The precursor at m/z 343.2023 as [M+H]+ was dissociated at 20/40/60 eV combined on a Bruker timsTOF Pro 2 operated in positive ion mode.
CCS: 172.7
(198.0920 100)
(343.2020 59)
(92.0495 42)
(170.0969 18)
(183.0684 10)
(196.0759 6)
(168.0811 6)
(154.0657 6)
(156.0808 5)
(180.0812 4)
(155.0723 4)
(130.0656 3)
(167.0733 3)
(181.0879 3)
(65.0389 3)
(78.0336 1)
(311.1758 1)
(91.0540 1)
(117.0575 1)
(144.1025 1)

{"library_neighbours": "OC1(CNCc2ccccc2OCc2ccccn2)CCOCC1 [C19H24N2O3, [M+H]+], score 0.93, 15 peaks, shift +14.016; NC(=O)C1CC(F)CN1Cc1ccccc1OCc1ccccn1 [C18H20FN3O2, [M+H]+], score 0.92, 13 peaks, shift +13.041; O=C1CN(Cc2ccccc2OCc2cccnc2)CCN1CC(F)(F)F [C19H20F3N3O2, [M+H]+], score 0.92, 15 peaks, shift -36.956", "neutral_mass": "342.1943", "formula": "C20H26N2O3", "smiles": "COCC1CC(OC)CN1Cc1ccccc1OCc1ccccn1", "name": "2-[(2-{[(2S,4S)-4-methoxy-2-(methoxymethyl)pyrrolidin-1-yl]methyl}phenoxy)methyl]pyridine"}
